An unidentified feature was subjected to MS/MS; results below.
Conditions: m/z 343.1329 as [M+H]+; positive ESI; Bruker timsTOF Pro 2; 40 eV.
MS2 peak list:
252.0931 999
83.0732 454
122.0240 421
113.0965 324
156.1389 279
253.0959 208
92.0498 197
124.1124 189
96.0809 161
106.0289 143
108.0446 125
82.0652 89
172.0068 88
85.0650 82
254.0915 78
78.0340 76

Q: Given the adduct [M+H]+, what is the neutral mass? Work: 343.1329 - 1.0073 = 342.1256 Da.
74 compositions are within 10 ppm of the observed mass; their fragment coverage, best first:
C15H22N2O5S +2.0 ppm, 98%
C16H15FN6O2 +4.6 ppm, 93%
C16H24ClN2O2P -2.2 ppm, 90%
C15H22N2O5S explains the most fragment signal, so it is taken as the formula (+2.0 ppm, 6 rings plus double bonds).
Can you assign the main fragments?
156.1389 C9H18NO+, loss of C6H5NO4S
124.1124 C8H14N+, loss of C7H9NO5S
122.0240 C6H4NO2+, loss of C9H19NO3S
113.0965 C7H13O+, loss of C8H10N2O4S
108.0446 C6H6NO+, loss of C9H17NO4S
106.0289 C6H4NO+, loss of C9H19NO4S
96.0809 C6H10N+, loss of C9H13NO5S
92.0498 C6H6N+, loss of C9H17NO5S
83.0732 C5H9N+, loss of C10H14NO5S
Conclusion: 5-{[2-(methoxymethyl)-2-propylpyrrolidin-1-yl]sulfonyl}pyridine-2-carboxylic acid, C15H22N2O5S, CCCC1(COC)CCCN1S(=O)(=O)c1ccc(C(=O)O)nc1.
